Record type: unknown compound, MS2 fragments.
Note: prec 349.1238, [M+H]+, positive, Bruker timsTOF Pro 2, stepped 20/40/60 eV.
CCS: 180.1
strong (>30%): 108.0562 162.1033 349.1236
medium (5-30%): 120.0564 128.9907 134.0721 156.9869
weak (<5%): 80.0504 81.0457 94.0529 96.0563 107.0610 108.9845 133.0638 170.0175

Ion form [M+H]+; neutral M computed as 349.1238 - 1.0073 = 348.1165.
Formula: C17H18ClFN4O, +3.5 ppm, RDBE 10 (one of 92 candidates at 10 ppm).
Fragment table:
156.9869 C7H3ClFO+, loss of C10H16N4
128.9907 C6H3ClF+, loss of C11H16N4O
108.0562 C5H6N3+, loss of C12H13ClFNO
Observed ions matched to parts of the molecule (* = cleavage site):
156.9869 *C(=O)c1ccc(Cl)c(F)c1
128.9907 *c1ccc(Cl)c(F)c1
Which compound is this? 4-chloro-3-fluoro-N-methyl-N-[1-(pyridazin-3-yl)piperidin-3-yl]benzamide, C17H18ClFN4O, SMILES CN(C(=O)c1ccc(Cl)c(F)c1)C1CCCN(c2cccnn2)C1.
